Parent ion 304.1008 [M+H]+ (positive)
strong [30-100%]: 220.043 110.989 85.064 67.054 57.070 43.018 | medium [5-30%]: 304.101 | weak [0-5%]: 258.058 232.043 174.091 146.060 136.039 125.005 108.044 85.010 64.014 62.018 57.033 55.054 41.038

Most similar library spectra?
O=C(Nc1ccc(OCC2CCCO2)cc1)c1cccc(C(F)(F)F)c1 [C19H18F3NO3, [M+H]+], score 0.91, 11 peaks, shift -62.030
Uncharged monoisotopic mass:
303.0929
Proposed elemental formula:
C16H17NO3S
Molecular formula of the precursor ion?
C16H18NO3S+
Major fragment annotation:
220.043 C11H10NO2S+, 110.989 C5H3OS+, 85.064 C5H9O+, 67.054 C5H7+, 43.018 C2H3O+
What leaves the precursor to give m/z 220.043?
C5H8O
Substructure-indicative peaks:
57.070 = butyl cation
Tentative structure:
O=C(Nc1ccc(OCC2CCCO2)cc1)c1cccs1
MS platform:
Orbitrap ID-X
CE:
NCE 30
